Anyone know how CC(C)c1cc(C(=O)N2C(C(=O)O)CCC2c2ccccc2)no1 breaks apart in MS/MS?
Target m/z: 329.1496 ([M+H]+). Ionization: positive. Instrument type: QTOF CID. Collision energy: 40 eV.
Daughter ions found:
> 91.055 4 <C7H7+>
> 117.071 3 <C9H9+>
> 127.054 5 <C10H7+>
> 128.062 15 <C10H8+>
> 129.070 100 <C10H9+>
> 138.055 94 <C7H8NO2+>
> 144.081 5 <C10H10N+>
> 145.089 6 <C10H11N+>
